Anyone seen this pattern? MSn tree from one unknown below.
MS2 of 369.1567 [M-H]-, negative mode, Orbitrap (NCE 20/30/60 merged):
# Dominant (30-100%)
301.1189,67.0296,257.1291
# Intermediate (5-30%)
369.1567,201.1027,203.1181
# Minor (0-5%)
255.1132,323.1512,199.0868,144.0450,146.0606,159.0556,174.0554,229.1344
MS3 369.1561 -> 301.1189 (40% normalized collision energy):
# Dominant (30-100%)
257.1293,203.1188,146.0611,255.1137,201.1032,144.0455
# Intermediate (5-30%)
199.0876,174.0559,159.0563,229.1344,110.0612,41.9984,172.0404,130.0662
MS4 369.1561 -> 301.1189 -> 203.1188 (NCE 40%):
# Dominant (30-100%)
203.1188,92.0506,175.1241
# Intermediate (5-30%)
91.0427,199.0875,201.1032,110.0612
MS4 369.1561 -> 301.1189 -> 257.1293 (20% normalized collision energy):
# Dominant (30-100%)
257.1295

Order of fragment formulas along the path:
C19H21N4O4- -(C3H4N2)-> C16H17N2O4- -(C4H2O3)-> C12H15N2O-
C19H21N4O4- -(C3H4N2)-> C16H17N2O4- -(CO2)-> C15H17N2O2-
Molecular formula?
C19H22N4O4
Any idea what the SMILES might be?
O=C(CCn1ccnc1)Nc1cccc(C(=O)N2CCCCC2C(=O)O)c1
